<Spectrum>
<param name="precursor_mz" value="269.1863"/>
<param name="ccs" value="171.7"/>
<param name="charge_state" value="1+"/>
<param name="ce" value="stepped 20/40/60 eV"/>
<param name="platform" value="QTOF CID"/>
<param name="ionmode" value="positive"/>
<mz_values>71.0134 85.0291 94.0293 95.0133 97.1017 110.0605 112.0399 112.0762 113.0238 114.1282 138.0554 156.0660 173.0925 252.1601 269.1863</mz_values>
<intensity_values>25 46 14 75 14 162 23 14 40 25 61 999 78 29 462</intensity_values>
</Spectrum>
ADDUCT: [M+H]+
FORMULA: C14H24N2O3
RDBE: 4
SMILES: O=C(O)C1CC1C(=O)NCCNC1CCCCCC1
NAME: rac-(1R,2R)-2-{[2-(cycloheptylamino)ethyl]carbamoyl}cyclopropane-1-carboxylic acid
